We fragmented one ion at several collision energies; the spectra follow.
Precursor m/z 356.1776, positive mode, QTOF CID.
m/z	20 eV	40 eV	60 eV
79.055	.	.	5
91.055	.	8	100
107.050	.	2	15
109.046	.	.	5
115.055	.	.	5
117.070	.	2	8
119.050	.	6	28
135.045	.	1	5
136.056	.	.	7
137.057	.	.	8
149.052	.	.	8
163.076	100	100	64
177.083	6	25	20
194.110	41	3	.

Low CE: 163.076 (C10H11O2+) most intense. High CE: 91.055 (C7H7+) most intense.
Ionized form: [M+H]+
Major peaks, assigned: 194.110 C10H13FN3+; 177.083 C10H10FN2+; 163.076 C10H11O2+; 91.055 C7H7+
Which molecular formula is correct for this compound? C20H22FN3O2
Give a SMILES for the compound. CCn1c(CNC(C)c2ccc3c(c2)OCCO3)nc2c(F)cccc21
